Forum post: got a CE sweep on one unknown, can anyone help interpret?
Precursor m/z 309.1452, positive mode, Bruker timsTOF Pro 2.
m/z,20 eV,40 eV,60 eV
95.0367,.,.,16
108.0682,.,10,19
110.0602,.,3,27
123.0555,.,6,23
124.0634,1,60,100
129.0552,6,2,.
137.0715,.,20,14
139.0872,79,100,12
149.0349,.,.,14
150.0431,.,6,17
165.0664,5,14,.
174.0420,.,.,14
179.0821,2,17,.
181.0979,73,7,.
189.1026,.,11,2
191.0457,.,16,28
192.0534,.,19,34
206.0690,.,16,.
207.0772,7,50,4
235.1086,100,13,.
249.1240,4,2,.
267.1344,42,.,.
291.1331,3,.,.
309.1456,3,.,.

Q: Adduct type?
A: [M+H]+
Q: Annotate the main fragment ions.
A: 267.1344 C13H19N2O4+; 235.1086 C12H15N2O3+; 207.0772 C10H11N2O3+; 206.0690 C10H10N2O3+; 192.0534 C9H8N2O3+; 191.0457 C9H7N2O3+; 189.1026 C11H13N2O+; 181.0979 C9H13N2O2+
Q: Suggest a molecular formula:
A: C15H20N2O5
Q: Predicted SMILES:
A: CCC(C(=O)Nc1ccc(OC)c(NC(C)=O)c1)C(=O)OC
